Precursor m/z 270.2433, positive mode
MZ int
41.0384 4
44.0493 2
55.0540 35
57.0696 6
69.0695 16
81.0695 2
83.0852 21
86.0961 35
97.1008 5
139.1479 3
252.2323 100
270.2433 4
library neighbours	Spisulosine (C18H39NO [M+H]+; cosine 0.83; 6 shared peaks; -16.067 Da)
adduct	[M+H]+
formula	C16H31NO2
precursor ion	C16H32NO2+
neutral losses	H2O (water) to 252.2323
rdbe	2
smiles	CCCCC1CCC(C(=O)NCC(C)(O)CC)CC1
name	4-butyl-N-(2-hydroxy-2-methylbutyl)cyclohexane-1-carboxamide
instrument	Orbitrap ID-X
collision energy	NCE 15/20/60 merged
